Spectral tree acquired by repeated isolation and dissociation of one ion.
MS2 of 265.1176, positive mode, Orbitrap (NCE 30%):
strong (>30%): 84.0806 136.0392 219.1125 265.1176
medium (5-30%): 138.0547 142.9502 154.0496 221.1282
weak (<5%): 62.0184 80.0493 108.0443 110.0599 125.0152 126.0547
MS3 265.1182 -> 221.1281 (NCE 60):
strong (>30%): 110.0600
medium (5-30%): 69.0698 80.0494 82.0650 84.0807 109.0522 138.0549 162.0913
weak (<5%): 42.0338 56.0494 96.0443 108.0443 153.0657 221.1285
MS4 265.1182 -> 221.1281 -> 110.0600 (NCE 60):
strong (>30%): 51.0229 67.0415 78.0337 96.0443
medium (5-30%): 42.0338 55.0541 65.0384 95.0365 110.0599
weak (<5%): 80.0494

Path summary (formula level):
C13H17N2O4+ -(CO2)-> C12H17N2O2+ -(C6H9NO)-> C6H8NO+
What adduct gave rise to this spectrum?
[M+H]+
Empirical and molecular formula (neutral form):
C13H16N2O4
Write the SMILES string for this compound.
Cn1ccc(C(=O)N2CCCCC2C(=O)O)cc1=O
